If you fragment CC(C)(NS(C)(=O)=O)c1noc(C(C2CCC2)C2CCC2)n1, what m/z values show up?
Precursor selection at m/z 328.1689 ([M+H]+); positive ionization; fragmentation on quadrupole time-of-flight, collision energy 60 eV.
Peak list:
# LARGE [above 30% of base peak]
79.055,81.070
# MEDIUM [5-30%]
67.055,77.039
# SMALL [below 5%]
65.039,69.070,78.985,91.055,93.071,95.086,136.043
